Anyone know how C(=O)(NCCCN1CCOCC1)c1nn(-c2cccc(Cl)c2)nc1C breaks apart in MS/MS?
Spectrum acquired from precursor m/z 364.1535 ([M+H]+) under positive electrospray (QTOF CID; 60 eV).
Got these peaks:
mz: [111.0005,123.0003,123.9973,137.0161,151.0068,219.0439,220.0279]
i: [116,74,33,38,193,115,999]
ann: ["C6H4Cl+",null,null,null,null,null,"C10H7ClN3O+"]
